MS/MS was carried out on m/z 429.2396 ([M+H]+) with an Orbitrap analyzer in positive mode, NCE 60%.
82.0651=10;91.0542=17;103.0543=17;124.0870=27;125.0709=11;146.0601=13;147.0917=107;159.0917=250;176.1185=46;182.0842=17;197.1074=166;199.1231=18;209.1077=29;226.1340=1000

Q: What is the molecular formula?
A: C25H28N6O
Q: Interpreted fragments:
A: 226.1340 C14H16N3+; 197.1074 C13H13N2+; 176.1185 C10H14N3+; 159.0917 C10H11N2+; 147.0917 C9H11N2+
Q: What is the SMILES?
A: Cc1cc(C)nc(NC(Cc2ccccc2)C(=O)NCCc2nc3ccccc3n2C)n1
